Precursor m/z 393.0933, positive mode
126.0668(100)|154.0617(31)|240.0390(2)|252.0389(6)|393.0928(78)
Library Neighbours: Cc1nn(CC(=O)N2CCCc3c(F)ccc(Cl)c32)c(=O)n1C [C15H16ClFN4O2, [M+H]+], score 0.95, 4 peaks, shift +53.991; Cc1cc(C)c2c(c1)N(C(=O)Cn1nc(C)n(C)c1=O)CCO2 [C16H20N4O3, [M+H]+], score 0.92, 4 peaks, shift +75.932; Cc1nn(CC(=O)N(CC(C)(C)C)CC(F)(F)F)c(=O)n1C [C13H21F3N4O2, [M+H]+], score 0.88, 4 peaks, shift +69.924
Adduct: [M+H]+
Formula: C17H21BrN4O2
Rdbe: 9
Smiles: CCc1cc(Br)cc2c1N(C(=O)Cn1nc(C)n(C)c1=O)CCC2
Instrument: Bruker timsTOF Pro 2
Collision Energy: 20 eV
Ccs: 185.9
